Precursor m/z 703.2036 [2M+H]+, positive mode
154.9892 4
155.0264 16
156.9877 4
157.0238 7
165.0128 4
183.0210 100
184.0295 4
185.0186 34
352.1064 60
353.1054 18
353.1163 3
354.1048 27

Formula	C16H18ClN3O4
Precursor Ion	C32H37Cl2N6O8+
Groups	amide, alcohol, benzene ring, pyrrolidine, aryl chloride
Smiles	CCOc1cc(Cl)ccc1C(=O)N1CC(O)CC1c1nc(C)no1
Name	(3R,5R)-1-(4-chloro-2-ethoxybenzoyl)-5-(3-methyl-1,2,4-oxadiazol-5-yl)pyrrolidin-3-ol
Instrument	Bruker timsTOF Pro 2
Collision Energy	stepped 20/40/60 eV
Ccs	247.6
